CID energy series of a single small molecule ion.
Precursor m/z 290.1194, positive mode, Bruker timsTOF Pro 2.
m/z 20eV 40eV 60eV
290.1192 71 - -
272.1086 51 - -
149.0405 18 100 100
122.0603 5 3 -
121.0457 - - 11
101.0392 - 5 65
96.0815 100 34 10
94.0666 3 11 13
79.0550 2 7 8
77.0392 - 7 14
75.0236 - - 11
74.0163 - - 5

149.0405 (C9H6FO+) becomes the base peak at high energy, while 96.0815 (C6H10N+) holds that role at low energy.
Adduct: [M+H]+
Fragments: 272.1086 C16H15FNO2+, 149.0405 C9H6FO+, 121.0457 C8H6F+, 96.0815 C6H10N+
Formula: C16H16FNO3
Smiles: O=C(Cc1coc2cc(F)ccc12)N1CC(O)C2(CC2)C1
Name: 2-(6-fluoro-1-benzofuran-3-yl)-1-{7-hydroxy-5-azaspiro[2.4]heptan-5-yl}ethan-1-one
